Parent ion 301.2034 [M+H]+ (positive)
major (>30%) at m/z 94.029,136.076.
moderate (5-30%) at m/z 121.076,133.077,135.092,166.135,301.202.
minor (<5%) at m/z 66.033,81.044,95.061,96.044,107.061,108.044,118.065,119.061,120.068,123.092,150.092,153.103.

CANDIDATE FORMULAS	C16H29ClN2O (-2.4 ppm), C17H24N4O (+3.7 ppm), C12H24F4N4 (+8.0 ppm), C10H21FN10 (+8.8 ppm); 11 CHNOPSFCl formulas within 10 ppm
FORMULA	C17H24N4O
RDBE	8
SMILES	CC(C)n1cccc1C(=O)N(C)CC1CCc2nccn2C1
INSTRUMENT	Bruker timsTOF Pro 2
COLLISION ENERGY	40 eV
CCS	173.2
